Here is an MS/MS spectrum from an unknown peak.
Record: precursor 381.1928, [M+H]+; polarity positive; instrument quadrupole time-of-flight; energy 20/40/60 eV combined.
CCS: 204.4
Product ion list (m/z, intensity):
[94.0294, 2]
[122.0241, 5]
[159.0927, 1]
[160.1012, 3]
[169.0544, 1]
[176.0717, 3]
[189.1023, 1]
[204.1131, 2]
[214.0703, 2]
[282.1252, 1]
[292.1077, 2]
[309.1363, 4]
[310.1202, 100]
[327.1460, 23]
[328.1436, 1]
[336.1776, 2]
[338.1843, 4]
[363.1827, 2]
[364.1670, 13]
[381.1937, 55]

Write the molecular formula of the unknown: C21H24N4O3. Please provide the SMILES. O(c1cc(C(=O)Nc2cc(C(N)=O)ccc2N2CCCC2)ccn1)C1CCC1.
